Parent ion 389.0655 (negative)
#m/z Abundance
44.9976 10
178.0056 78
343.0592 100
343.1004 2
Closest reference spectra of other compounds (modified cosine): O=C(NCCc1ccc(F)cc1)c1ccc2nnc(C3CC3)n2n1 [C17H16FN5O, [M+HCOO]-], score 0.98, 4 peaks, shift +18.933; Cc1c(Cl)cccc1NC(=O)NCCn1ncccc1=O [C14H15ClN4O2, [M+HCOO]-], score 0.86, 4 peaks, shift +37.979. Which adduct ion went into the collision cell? [M+HCOO]-. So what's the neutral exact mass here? 344.0676. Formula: C16H13ClN4O3. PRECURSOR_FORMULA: C17H14ClN4O5-. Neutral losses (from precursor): CH2O2 (formic acid from the adduct) to 343.0592. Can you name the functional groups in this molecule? amide; benzene ring; aryl chloride. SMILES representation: n1(C)nc(C(=O)NCc2cc(-c3ccc(Cl)cc3)on2)ccc1=O. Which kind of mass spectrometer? Orbitrap ID-X. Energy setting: NCE 15.
